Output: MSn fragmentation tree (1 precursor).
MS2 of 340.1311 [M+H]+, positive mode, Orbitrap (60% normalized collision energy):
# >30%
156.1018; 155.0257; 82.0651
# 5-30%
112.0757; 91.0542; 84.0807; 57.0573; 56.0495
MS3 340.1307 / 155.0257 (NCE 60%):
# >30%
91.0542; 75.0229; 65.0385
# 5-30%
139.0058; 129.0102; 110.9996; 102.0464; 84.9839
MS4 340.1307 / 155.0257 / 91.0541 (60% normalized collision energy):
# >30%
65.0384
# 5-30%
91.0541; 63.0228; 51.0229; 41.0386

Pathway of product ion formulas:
C17H23ClNO4+, minus C9H15NO3 gives C8H8ClO+, minus CHClO gives C7H7+
formula	C17H22ClNO4
smiles	CCOC(=O)C1CCN(C(=O)C(C)Oc2cccc(Cl)c2)CC1
